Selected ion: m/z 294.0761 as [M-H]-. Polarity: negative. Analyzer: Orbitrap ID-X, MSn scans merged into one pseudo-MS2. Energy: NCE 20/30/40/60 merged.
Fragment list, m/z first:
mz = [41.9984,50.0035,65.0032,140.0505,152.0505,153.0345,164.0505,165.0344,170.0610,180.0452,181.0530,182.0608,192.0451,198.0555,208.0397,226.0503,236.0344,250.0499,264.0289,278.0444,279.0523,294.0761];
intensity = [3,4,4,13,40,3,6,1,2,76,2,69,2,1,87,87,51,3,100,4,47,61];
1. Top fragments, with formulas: 279.0523 C16H9NO4-, 278.0444 C16H8NO4-, 264.0289 C15H6NO4-, 250.0499 C15H8NO3-, 236.0344 C14H6NO3-
2. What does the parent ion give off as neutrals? CH3 (a methyl radical) to 279.0523
3. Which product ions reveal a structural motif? 41.9984 = cyanate
4. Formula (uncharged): C17H13NO4
5. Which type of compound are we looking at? Alkaloids and derivatives > Aristolactams
6. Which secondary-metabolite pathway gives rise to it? Alkaloids > Tyrosine alkaloids
7. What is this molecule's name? Piperolactam D
8. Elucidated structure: COc1c(OC)c(O)c2c3c(cc4ccccc42)NC(=O)c13
